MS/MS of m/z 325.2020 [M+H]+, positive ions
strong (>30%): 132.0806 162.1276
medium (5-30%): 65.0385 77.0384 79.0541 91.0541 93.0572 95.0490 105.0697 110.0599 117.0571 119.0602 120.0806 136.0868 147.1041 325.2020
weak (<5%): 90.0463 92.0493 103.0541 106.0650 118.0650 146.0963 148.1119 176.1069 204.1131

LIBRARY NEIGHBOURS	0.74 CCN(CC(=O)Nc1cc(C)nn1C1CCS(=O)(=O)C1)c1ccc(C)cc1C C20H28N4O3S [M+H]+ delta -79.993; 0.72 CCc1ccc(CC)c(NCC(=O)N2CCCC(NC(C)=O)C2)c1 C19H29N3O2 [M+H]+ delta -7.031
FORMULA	C19H24N4O
DIAGNOSTIC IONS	77.0384 = phenyl
SMILES	CCC(Nc1ccc(C)cc1C)C(=O)NN=Cc1cccc(C)n1
INSTRUMENT	Orbitrap ID-X, MSn scans merged into one pseudo-MS2
COLLISION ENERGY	NCE 15/20/40/60 merged
